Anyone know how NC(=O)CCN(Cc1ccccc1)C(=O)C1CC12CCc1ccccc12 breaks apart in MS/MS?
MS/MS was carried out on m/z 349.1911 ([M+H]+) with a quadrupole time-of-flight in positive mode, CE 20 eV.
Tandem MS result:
91.056  108
120.082  139
143.087  70
153.071  29
162.092  91
171.082  710
179.119  387
261.129  39
290.155  190
331.181  52
332.166  999
349.192  62
